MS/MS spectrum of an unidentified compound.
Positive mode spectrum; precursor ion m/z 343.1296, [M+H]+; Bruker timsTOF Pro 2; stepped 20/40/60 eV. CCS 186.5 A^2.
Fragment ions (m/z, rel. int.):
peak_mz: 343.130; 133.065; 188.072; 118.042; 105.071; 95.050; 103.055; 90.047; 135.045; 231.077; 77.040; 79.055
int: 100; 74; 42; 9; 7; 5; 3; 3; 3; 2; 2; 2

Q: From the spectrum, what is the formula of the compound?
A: C18H18N2O5
Q: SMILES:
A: COc1cccc(-c2cnc(CN3C(=O)OC4(CCCC4)C3=O)o2)c1
